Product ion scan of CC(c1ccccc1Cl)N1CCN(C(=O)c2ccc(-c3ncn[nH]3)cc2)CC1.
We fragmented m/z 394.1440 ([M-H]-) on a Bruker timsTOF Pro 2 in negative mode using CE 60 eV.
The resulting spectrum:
{"mass": [115.030, 128.051, 143.049, 157.065, 169.052, 170.073, 171.067, 183.068, 185.083, 197.047, 199.063, 199.099, 211.063, 212.071, 213.078, 225.078, 226.086, 227.094, 254.105, 282.136],
 "y": [48, 27, 756, 873, 44, 173, 37, 43, 69, 94, 369, 61, 206, 279, 179, 52, 29, 77, 1000, 52],
 "ann": ["", "C9H6N-", "C10H7O-", "C11H9O-", "C9H5N4-", "", "C9H7N4-", "C10H7N4-", "C10H9N4-", "C10H5N4O-", "C10H7N4O-", "C11H11N4-", "C11H7N4O-", "", "C11H9N4O-", "C12H9N4O-", "", "C12H11N4O-", "C13H12N5O-", "C15H16N5O-"]}
Collision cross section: 210.4
